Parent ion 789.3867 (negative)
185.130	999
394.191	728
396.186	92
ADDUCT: [2M-H]-
FORMULA: C20H30ClN3O3
SMILES: CC(C)C(NC(=O)N1CCCC(N(C)CC(=O)O)CC1)c1ccccc1Cl
NAME: 2-[(1-{[1-(2-chlorophenyl)-2-methylpropyl]carbamoyl}azepan-4-yl)(methyl)amino]acetic acid
INSTRUMENT: Bruker timsTOF Pro 2
COLLISION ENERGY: 20/40/60 eV combined
CCS: 275.5
